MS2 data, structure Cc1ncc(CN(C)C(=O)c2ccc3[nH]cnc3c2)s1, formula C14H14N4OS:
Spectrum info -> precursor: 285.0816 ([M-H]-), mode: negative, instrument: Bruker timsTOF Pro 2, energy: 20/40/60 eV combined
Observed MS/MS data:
big peaks (>30%): 116.038 [C7H4N2-] 172.052 [C9H6N3O-] 174.067 [C9H8N3O-] 285.082 [C14H13N4OS-]
mid-size peaks (5-30%): 115.030 [C7H3N2-] 117.046 [C7H5N2-]
small peaks (<5%): 170.036 [C9H4N3O-]
Collision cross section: 170.5
